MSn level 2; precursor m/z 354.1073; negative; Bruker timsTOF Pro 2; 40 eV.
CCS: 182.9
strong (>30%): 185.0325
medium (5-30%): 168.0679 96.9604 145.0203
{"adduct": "[M-H]-", "formula": "C16H16F3N3O3", "precursor_ion": "C16H15F3N3O3-", "fragments": "185.0325 C8H4F3N2-, 168.0679 C8H10NO3-, 145.0203 C8H2FN2-", "name": "4-[2-(trifluoromethyl)imidazo[1,2-a]pyridine-3-amido]cyclohexane-1-carboxylic acid", "smiles": "O=C(NC1CCC(C(=O)O)CC1)c1c(C(F)(F)F)nc2ccccn12"}
